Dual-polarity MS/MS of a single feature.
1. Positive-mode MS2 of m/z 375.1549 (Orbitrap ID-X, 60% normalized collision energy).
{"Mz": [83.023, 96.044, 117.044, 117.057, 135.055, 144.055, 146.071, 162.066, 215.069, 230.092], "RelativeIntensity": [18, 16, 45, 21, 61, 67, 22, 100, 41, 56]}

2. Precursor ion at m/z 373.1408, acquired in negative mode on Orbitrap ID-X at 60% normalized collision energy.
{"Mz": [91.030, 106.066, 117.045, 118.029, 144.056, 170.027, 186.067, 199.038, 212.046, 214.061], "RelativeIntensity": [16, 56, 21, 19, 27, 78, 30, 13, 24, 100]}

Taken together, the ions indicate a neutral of 374.1476 from 375.1549 as [M+H]+, 374.1481 from 373.1408 as [M-H]-.
{"formula": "C20H18N6O2", "fragments": "from the [M-H]- precursor, 214.061 C11H8N3O2-; 212.046 C11H6N3O2-; 186.067 C10H8N3O-; 144.056 C8H6N3-; 91.030 C5H3N2-", "smiles": "COc1cccc(-c2cc(NC(=O)c3cccc(-n4cccn4)n3)n(C)n2)c1"}
